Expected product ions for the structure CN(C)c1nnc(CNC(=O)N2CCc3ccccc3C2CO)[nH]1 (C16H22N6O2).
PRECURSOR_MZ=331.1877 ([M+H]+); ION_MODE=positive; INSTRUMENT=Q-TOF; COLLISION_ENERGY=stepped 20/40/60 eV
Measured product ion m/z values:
164.107;100 "C10H14NO+", 125.083;90 "C5H9N4+", 168.089;66 "C6H10N5O+", 146.097;32 "C10H12N+", 129.070;30 "C10H9+", 119.086;26 "C9H11+", 331.188;19 "C16H23N6O2+", 117.070;17 "C9H9+"
CCS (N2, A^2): 181.8
